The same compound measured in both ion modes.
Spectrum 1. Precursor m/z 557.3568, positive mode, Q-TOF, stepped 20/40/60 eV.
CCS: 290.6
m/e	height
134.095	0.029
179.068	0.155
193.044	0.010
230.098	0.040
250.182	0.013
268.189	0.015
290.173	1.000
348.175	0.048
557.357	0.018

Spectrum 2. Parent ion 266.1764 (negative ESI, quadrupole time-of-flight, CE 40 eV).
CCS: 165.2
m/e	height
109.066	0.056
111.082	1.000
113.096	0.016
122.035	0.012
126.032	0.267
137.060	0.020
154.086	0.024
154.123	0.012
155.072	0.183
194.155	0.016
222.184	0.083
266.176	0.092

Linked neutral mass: 267.1838 from 557.3568 as [2M+Na]+, 267.1837 from 266.1764 as [M-H]-
1. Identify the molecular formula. C15H25NO3
2. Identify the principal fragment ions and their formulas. from the [M-H]- precursor, 222.184 C14H24NO-, 155.072 C8H11O3-, 126.032 C6H6O3-, 111.082 C7H11O-, 109.066 C7H9O-
3. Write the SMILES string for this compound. CCC(CC)(CC(=O)N1CCC2CCCC21)C(=O)O
